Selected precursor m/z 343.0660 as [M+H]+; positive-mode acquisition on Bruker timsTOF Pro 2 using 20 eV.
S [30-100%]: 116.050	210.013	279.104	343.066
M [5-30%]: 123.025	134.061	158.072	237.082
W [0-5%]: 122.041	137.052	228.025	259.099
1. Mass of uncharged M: 342.0587
2. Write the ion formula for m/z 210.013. C8H5FN3OS+
3. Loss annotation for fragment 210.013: C8H7NO
4. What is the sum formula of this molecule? C16H11FN4O2S
5. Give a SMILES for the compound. N#Cc1ccccc1CS(=O)(=O)c1nnc(-c2ccccc2F)[nH]1
6. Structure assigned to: 2-({[5-(2-fluorophenyl)-4H-1,2,4-triazol-3-yl]sulfonyl}methyl)benzonitrile
